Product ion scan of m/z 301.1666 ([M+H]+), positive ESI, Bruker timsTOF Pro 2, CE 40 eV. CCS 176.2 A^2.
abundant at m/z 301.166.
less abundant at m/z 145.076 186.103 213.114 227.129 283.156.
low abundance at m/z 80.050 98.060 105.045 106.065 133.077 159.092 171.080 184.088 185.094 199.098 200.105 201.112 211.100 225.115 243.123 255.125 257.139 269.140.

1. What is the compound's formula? C16H20N4O2
2. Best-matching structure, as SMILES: c1cnccc1-c1nc(C)c(C)c(N2CCC(O)C(O)C2)n1
